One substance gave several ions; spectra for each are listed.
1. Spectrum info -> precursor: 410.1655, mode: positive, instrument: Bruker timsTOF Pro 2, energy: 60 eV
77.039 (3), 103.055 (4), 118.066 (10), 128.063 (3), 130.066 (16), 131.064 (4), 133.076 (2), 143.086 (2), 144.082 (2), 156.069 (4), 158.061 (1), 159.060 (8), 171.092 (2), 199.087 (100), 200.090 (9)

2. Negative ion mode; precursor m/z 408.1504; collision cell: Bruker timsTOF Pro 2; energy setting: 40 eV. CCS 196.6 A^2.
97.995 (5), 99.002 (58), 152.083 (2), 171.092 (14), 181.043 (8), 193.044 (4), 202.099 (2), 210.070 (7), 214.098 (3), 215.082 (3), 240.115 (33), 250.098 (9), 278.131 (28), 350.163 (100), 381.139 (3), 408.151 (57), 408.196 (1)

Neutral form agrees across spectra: 409.1582 from 410.1655 as [M+H]+, 409.1577 from 408.1504 as [M-H]-.
State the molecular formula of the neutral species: C21H23N5O2S
Write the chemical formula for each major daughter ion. from the [M+H]+ precursor, 199.087 C12H11N2O+; 156.069 C10H8N2+; 77.039 C6H5+
Which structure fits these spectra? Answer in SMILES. Cc1nn(-c2ccccc2)c(C)c1C(=O)N1CCCC(C(=O)Nc2nccs2)C1
